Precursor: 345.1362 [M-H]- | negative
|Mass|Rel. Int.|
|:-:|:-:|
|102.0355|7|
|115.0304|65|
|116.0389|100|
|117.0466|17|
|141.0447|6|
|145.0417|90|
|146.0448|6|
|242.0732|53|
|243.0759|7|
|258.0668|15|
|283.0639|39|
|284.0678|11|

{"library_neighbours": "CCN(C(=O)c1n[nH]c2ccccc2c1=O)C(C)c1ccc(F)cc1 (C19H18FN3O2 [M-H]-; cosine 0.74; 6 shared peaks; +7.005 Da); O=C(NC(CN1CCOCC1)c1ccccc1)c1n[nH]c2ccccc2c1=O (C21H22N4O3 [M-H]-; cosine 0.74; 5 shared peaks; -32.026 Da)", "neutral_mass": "346.1430", "formula": "C20H18N4O2", "fragments": "283.0639 C17H7N4O-; 258.0668 C16H8N3O-; 145.0417 C8H5N2O-; 117.0466 C7H5N2-; 116.0389 C7H4N2-; 115.0304 C7H3N2-; 102.0355 C7H4N-", "rdbe": "14", "smiles": "CC(C)N(Cc1ccc(C#N)cc1)C(=O)c1n[nH]c2ccccc2c1=O", "instrument": "Bruker timsTOF Pro 2", "collision_energy": "60 eV", "ccs": "186.2"}
